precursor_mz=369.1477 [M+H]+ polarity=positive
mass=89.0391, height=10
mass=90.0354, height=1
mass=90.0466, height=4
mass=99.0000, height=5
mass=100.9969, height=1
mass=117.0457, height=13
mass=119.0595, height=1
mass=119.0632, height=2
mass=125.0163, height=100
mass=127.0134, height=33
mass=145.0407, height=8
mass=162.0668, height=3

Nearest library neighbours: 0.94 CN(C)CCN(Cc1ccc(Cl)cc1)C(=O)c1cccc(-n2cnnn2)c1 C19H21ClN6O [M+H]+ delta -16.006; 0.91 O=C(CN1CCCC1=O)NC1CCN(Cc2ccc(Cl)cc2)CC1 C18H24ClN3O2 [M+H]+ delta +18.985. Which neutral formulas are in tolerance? C20H21ClN4O (+0.1 ppm), C18H20N6OS (-4.1 ppm), C9H23ClF2N6O5 (+4.8 ppm); 99 CHNOPSFCl formulas within 10 ppm. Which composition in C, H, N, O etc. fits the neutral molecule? C20H21ClN4O. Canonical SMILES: O=C(NC1CCN(Cc2ccc(Cl)cc2)CC1)c1ccc2nccn2c1. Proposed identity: N-{1-[(4-chlorophenyl)methyl]piperidin-4-yl}imidazo[1,2-a]pyridine-6-carboxamide. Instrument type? Bruker timsTOF Pro 2. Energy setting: 60 eV. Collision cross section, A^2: 193.3.
